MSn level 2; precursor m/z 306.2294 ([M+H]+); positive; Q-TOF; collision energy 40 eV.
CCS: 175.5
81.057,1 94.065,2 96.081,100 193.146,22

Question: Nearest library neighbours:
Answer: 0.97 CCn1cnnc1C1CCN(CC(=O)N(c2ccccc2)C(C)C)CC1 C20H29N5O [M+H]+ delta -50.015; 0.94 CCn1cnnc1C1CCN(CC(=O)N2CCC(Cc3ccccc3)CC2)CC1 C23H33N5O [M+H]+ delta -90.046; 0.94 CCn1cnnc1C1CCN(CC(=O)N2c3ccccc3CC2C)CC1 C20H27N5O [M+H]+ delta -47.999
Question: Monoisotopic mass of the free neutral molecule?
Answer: 305.2216
Question: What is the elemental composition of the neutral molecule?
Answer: C16H27N5O
Question: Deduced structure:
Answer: CCn1cnnc1C1CCN(CC(=O)N2CCCCC2)CC1
